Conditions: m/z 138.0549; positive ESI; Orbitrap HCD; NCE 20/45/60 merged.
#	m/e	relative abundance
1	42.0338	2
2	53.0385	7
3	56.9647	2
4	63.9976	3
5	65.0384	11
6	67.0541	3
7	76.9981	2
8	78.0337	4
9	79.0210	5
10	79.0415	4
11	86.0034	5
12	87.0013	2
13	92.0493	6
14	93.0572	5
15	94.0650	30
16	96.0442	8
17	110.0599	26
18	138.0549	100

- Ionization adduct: [M]+
- Suggest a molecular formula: C7H8NO2+
- Compound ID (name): Trigonelline
- What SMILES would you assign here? C[n+]1cccc(C(=O)O)c1
- Known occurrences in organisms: Coffea arabica, Schumanniophyton magnificum and others
